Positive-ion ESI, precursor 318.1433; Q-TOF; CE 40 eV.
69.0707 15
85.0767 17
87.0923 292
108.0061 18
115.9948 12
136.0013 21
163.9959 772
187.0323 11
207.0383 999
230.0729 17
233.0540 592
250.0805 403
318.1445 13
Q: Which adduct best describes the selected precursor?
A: [M+H]+
Q: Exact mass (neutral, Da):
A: 317.1351
Q: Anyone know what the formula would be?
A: C14H18F3N3O2
Q: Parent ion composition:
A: C14H19F3N3O2+
Q: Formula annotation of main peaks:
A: 233.0540 C9H8F3N2O2+; 207.0383 C7H6F3N2O2+; 163.9959 C5HF3NO2+
Q: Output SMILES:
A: O=C(c1conc1C(F)(F)F)N1CCN(C2CCCC2)CC1
Q: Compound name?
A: 1-cyclopentyl-4-[3-(trifluoromethyl)-1,2-oxazole-4-carbonyl]piperazine
